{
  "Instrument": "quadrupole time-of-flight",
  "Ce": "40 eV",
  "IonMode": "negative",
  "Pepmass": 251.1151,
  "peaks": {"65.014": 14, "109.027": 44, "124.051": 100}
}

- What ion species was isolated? [M-H]-
- Deduce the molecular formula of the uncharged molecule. C11H16N4O3
- Deduced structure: COc1nccc(NC(=O)NCC2CCCO2)n1
